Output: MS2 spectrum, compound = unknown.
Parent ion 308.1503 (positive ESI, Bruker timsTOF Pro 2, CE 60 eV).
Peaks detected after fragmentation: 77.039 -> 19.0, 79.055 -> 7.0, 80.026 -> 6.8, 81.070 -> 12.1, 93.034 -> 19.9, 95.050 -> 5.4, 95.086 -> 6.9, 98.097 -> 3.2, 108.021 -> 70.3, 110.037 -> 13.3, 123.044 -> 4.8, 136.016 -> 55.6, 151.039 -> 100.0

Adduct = [M+H]+
Formula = C16H21NO5
Smiles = COc1cccc(C(=O)NC2(CC(=O)O)CCCCC2)c1O
